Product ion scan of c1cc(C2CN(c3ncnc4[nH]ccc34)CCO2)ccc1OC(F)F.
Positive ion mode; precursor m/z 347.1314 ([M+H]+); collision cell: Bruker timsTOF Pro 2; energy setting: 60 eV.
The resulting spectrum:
above 30% of base peak at m/z 93.0451 / 107.0485 [C7H7O+] / 118.0407 / 119.0482 [C8H7O+] / 120.0556 [C6H6N3+] / 134.0718 / 147.0669 [C7H7N4+] / 159.0670 [C8H7N4+] / 161.0824 [C8H9N4+].
5-30% at m/z 80.0499 / 81.0453 / 107.0608 / 108.0558 / 117.0450 / 133.0638 [C9H9O+] / 134.0590 / 144.0563 / 173.0826 [C9H9N4+] / 207.0795 / 280.1324.
Collision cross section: 180.8
